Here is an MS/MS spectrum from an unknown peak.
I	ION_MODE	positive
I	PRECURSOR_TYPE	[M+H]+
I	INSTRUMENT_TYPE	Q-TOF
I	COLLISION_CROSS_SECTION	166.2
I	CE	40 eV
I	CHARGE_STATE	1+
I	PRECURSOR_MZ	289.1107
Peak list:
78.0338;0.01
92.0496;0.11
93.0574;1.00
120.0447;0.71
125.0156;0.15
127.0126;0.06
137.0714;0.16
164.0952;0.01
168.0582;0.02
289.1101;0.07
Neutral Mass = 288.1029
Precursor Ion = C16H18ClN2O+
Fragments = 137.0714 C7H9N2O+, 125.0156 C7H6Cl+, 120.0447 C7H6NO+, 93.0574 C6H7N+, 92.0496 C6H6N+
Diagnostic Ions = 125.0156 = chlorobenzyl
Formula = C16H17ClN2O
Rdbe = 9
Groups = amide; benzene ring; pyridine; aryl chloride
Smiles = CC(Cc1ccccc1Cl)NC(=O)Cc1cccnc1
